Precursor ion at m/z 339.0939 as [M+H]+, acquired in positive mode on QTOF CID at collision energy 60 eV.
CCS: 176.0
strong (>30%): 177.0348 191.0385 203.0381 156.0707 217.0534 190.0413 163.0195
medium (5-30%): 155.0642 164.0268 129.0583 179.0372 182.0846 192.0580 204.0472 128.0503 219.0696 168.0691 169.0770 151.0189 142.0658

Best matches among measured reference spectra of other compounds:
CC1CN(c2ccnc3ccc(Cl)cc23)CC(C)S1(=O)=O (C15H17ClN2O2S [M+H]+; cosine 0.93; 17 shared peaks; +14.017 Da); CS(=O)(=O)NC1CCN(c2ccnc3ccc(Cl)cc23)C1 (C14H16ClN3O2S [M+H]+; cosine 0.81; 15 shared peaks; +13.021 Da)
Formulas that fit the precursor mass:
C12H12F2N8S (-2.2 ppm), C16H19ClN2O2S (+3.1 ppm), C9H13F3N8OS (-5.6 ppm), C8H18Cl2F2N6O2 (+8.8 ppm); 100 CHNOPSFCl formulas within 10 ppm
What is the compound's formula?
C16H19ClN2O2S
Fragment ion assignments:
217.0534 C12H10ClN2+; 203.0381 C11H8ClN2+; 191.0385 C10H8ClN2+; 190.0413 C11H9ClN+; 164.0268 C9H7ClN+
Unsaturation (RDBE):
8
Any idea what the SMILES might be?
CCC1CN(c2ccnc3ccc(Cl)cc23)CC(C)S1(=O)=O
